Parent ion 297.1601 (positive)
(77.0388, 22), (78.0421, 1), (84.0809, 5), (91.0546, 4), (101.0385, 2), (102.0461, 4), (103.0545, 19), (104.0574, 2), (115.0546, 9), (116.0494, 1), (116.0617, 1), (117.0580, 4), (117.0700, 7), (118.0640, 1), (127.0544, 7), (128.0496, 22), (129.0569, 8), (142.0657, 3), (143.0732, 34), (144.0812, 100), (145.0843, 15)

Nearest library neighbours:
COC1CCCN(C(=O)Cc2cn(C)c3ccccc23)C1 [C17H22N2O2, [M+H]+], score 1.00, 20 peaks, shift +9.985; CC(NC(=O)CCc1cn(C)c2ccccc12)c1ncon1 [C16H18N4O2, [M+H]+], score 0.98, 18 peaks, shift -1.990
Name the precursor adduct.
[M+H-NH3]+
Mass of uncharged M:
313.1790
Which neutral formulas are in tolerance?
C18H23N3O2 (+1.1 ppm), C11H28FN5S2 (+7.5 ppm), C14H19N9 (+9.7 ppm); 26 CHNOPSFCl formulas within 10 ppm
What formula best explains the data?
C18H23N3O2
Key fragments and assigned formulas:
144.0812 C10H10N+; 143.0732 C10H9N+; 128.0496 C9H6N+; 127.0544 C10H7+; 117.0580 C8H7N+; 115.0546 C9H7+; 84.0809 C5H10N+; 77.0388 C6H5+
Number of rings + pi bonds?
9
Predicted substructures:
amide, benzene ring, indole, piperidine
Which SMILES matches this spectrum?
Cn1cc(CCC(=O)N2CCCCC2C(N)=O)c2ccccc21
Known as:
1-[3-(1-methyl-1H-indol-3-yl)propanoyl]piperidine-2-carboxamide
Which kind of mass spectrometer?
Bruker timsTOF Pro 2
CE:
60 eV
CCS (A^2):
161.0
